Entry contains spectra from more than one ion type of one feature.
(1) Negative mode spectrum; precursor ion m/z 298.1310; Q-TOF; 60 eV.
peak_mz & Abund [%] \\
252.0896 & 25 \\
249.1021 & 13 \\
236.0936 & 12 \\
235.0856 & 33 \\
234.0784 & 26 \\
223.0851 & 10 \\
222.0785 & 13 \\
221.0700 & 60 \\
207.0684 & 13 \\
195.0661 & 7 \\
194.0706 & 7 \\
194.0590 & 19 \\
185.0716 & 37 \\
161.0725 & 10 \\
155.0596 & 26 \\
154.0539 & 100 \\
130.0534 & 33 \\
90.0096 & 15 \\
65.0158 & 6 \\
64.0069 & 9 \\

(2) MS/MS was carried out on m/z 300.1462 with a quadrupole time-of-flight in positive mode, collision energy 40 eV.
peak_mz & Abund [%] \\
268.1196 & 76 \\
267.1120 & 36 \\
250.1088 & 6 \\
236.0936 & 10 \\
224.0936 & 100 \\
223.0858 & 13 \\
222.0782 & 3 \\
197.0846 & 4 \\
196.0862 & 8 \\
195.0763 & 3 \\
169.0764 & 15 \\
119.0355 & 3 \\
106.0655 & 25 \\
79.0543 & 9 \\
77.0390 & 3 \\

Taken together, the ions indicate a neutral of 299.1383 from 298.1310 as [M-H]-, 299.1389 from 300.1462 as [M+H]+.
FORMULA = C15H17N5O2
FRAGMENTS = from the [M+H]+ precursor, 268.1196 C14H14N5O+; 267.1120 C14H13N5O+; 236.0936 C13H10N5+; 224.0936 C12H10N5+; 106.0655 C7H8N+
SMILES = COCc1cccc(Nc2ncnc3c2cnn3CCO)c1
